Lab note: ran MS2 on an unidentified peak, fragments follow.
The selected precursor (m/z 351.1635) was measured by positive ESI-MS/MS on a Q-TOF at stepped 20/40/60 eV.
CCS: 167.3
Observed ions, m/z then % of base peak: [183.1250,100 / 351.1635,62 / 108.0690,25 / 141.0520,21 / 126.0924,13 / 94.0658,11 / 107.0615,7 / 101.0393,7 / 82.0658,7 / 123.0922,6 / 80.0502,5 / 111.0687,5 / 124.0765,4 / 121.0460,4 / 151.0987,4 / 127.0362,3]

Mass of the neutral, [M+H]+ basis: 351.1635 - 1.0073 = 350.1562 Da
My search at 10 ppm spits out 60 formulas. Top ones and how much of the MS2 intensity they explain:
C12H18N10O3 -0.3 ppm, 100%
C14H21F3N4O3 -1.0 ppm, 100%
C17H20F2N4O2 +2.3 ppm, 100%
C15H25F2N2O3P -2.5 ppm, 100%
Spectrum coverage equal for C17H20F2N4O2 and C12H18N10O3. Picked C17H20F2N4O2, +2.3 ppm, RDBE 9.
Can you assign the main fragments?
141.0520 C8H7F2+, loss of C9H14N4O2
127.0362 C7H5F2+, loss of C10H16N4O2
126.0924 C7H12NO+, loss of C10H9F2N3O
82.0658 C5H8N+, loss of C12H13F2N3O2
Substructure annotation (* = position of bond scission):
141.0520 *CCc1cccc(F)c1F
127.0362 *Cc1cccc(F)c1F
Solution: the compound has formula C17H20F2N4O2 and SMILES COC1CN(C(=O)CCc2cccc(F)c2F)CC1c1cn(C)nn1.
